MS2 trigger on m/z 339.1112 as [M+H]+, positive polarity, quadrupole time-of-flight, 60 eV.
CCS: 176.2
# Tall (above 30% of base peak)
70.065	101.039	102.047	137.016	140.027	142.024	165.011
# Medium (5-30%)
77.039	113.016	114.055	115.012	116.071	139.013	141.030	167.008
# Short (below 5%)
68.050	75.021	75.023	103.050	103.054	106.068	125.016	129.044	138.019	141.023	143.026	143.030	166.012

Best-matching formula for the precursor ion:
C16H20ClN2O4+
Propose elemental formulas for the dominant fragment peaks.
140.027 C7H7ClN+, 137.016 C8H6Cl+, 102.047 C8H6+, 101.039 C8H5+, 70.065 C4H8N+
What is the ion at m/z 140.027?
C7H7ClN+
Class-specific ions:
77.039 = phenyl, 70.065 = pyrrolinium (proline/pyrrolidine immonium)
Formula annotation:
C16H19ClN2O4
Unsaturation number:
8
Compound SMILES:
CC(=O)NC(CC(=O)N1CCCC1C(=O)O)c1ccc(Cl)cc1
